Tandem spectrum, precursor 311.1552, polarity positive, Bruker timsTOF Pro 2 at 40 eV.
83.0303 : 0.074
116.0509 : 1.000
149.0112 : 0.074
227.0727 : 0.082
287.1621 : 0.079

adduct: [M+H]+
neutral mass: 310.1481
formula: C19H19FN2O
precursor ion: C19H20FN2O+
smiles: N#Cc1cccc(CNCC2CCOC2c2ccc(F)cc2)c1
